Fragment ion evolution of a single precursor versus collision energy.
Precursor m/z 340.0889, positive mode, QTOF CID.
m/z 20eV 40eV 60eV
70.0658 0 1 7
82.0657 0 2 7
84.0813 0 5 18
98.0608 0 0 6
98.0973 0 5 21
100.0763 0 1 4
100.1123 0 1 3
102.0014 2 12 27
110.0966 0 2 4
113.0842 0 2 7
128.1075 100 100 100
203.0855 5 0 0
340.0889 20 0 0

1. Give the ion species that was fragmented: [M+H]+
2. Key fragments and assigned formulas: 128.1075 C7H14NO+, 98.0973 C6H12N+, 84.0813 C5H10N+
3. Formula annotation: C15H18ClN3O2S
4. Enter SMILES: CC1CN(CCSc2nnc(-c3ccccc3Cl)o2)CCO1
